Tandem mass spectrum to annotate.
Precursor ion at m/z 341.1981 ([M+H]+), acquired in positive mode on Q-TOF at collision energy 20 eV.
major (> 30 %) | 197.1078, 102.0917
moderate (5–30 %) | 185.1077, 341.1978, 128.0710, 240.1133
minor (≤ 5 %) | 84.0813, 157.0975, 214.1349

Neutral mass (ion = [M+H]+): 341.1981 - 1.0073 = 340.1908 Da.
Candidates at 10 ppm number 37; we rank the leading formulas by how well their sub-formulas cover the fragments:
C19H24N4O2 +2.6 ppm, 100%
C9H22F2N10O2 +3.8 ppm, 100%
C11H28N6O4S +4.6 ppm, 100%
Tie-break: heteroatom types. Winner C19H24N4O2 (+2.6 ppm, RDBE 10); runner-up C9H22F2N10O2 needs more element kinds.
Here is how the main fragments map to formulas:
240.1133 C14H14N3O+, loss of C5H11NO
197.1078 C13H13N2+, loss of C6H12N2O2
185.1077 C12H13N2+, loss of C7H12N2O2
128.0710 C6H10NO2+, loss of C13H15N3
102.0917 C5H12NO+, loss of C14H13N3O
Each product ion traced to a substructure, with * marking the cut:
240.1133 *C(=O)NCc1ccc(-n2ccc(C3CC3)n2)cc1
197.1078 *Cc1ccc(-n2ccc(C3CC3)n2)cc1
185.1077 *c1ccc(-n2ccc(C3CC3)n2)cc1
128.0710 *C(=O)N1CCCC1CO
All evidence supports C19H24N4O2 with the connectivity O=C(NCc1ccc(-n2ccc(C3CC3)n2)cc1)N1CCCC1CO.
